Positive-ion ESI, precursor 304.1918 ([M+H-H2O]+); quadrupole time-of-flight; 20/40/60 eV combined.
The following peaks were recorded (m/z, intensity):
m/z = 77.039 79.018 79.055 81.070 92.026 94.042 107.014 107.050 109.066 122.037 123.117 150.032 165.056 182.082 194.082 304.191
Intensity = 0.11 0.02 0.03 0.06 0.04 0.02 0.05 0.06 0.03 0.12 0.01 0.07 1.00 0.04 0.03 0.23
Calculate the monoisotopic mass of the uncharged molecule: 321.1940
Assignment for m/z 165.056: C9H9O3+
Identify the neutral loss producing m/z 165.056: C9H17N
Identify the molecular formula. C18H27NO4
List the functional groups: amide; alcohol; methoxy; benzene ring
Predicted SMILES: COc1ccc(OC)c(C(=O)NCC(C)(O)C2CCCCC2)c1
